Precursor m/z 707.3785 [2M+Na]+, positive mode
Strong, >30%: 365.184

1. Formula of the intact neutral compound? C20H26N2O3
2. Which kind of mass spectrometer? Bruker timsTOF Pro 2
3. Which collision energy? stepped 20/40/60 eV
4. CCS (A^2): 260.6
